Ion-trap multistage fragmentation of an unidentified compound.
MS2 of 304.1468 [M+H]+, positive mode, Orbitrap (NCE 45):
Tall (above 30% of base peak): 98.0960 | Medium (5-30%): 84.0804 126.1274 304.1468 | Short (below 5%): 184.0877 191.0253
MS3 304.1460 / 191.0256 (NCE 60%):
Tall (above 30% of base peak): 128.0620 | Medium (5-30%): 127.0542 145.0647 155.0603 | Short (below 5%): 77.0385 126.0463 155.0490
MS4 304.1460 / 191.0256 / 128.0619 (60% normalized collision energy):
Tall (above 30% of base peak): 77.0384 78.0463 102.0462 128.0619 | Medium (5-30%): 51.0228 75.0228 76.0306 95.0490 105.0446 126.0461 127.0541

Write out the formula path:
C18H23ClNO+, minus C7H15N gives C11H8ClO+, minus CClO gives C10H8+
Q: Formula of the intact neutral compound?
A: C18H22ClNO
Q: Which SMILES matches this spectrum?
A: Clc1ccc(OCCCN2CCCCC2)c2ccccc12
